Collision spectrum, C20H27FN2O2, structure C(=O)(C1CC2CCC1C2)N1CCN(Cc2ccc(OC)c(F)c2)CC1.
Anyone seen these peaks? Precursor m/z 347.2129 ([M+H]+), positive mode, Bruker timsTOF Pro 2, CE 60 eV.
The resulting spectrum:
77.0390 22 C6H5+
91.0551 4
95.0865 8 C7H11+
96.0377 10 C6H5F+
105.0344 15
109.0458 5 C7H6F+
124.0325 5 C7H5FO+
139.0565 100 C8H8FO+
